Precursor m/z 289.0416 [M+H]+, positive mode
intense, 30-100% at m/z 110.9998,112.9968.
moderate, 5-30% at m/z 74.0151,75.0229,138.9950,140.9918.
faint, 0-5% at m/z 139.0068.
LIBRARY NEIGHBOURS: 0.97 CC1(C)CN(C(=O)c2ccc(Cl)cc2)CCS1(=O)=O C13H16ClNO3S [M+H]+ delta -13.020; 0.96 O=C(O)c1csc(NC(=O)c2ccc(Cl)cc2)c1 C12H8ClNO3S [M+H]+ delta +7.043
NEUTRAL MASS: 288.0335
FORMULA: C11H13ClN2O3S
PRECURSOR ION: C11H14ClN2O3S+
FRAGMENTS: 138.9950 C7H4ClO+, 110.9998 C6H4Cl+, 75.0229 C6H3+, 74.0151 C6H2+
RDBE: 6
SMILES: C1CN(C(=O)c2ccc(Cl)cc2)CC1S(N)(=O)=O
INSTRUMENT: Bruker timsTOF Pro 2
COLLISION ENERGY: 60 eV
CCS: 160.0
